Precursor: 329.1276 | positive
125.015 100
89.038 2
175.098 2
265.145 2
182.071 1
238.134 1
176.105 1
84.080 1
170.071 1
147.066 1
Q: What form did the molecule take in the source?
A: [M+H]+
Q: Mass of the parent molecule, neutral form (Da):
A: 328.1203
Q: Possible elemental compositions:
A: C16H17ClN6 (0.0 ppm), C13H20N4O4S (-0.6 ppm), C13H26ClO5P (-1.0 ppm), C11H22FN2O6P (+1.1 ppm); 30 CHNOPSFCl formulas within 5 ppm
Q: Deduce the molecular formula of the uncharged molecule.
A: C16H17ClN6
Q: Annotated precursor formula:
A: C16H18ClN6+
Q: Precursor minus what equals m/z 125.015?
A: C9H12N6
Q: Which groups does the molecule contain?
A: benzene ring; piperidine; pyrimidine; aryl chloride
Q: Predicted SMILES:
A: Clc1ccccc1Cn1nnc2c(N3CCCCC3)ncnc21
Q: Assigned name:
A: 3-(2-chlorobenzyl)-7-(1-piperidinyl)-3H-[1,2,3]triazolo[4,5-d]pyrimidine
Q: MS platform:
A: Orbitrap ID-X
Q: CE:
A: 60% (normalized)
